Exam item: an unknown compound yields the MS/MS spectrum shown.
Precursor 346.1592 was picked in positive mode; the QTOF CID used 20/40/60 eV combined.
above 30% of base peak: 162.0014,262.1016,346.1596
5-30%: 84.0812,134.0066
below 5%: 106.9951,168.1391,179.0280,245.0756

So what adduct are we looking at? [M+H]+
Computed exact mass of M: 345.1511
Deduce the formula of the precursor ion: C18H24N3O2S+
Propose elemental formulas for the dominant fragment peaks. 262.1016 C13H16N3OS+; 162.0014 C8H4NOS+; 134.0066 C7H4NS+; 84.0812 C5H10N+
Composition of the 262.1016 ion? C13H16N3OS+
From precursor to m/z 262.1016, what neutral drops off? C5H8O
Class-specific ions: 84.0812 = tetrahydropyridinium (piperidine type)
Molecular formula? C18H23N3O2S
How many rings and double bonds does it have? 9
What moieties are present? amide, benzene ring, piperidine, thiazole
Inferred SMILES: CC(C)CC(=O)N1CCC(NC(=O)c2ccc3ncsc3c2)CC1
